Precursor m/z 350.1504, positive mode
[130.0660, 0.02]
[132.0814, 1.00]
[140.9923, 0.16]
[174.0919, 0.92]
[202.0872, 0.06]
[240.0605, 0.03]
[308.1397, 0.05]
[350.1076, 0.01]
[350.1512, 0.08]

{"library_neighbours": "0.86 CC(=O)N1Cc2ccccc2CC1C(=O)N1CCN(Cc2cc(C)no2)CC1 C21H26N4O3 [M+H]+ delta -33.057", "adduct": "[M+H]+", "neutral_mass": "349.1426", "formula": "C20H19N3O3", "rdbe": "13", "groups": "amide, methoxy, benzene ring", "smiles": "COc1cccc(-c2noc(C3Cc4ccccc4CN3C(C)=O)n2)c1", "name": "1-{3-[3-(3-methoxyphenyl)-1,2,4-oxadiazol-5-yl]-1,2,3,4-tetrahydroisoquinolin-2-yl}ethan-1-one", "instrument": "Bruker timsTOF Pro 2", "collision_energy": "20 eV", "ccs": "183.8"}
